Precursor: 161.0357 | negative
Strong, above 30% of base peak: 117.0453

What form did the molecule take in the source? [M-H]-. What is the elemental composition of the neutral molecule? C8H6N2O2. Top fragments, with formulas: 117.0453 C7H5N2-. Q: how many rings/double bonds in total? 7. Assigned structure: O=C(O)c1cccc2cn[nH]c12. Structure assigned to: 1H-Indazole-7-carboxylic acid. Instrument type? Orbitrap ID-X. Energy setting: NCE 30.
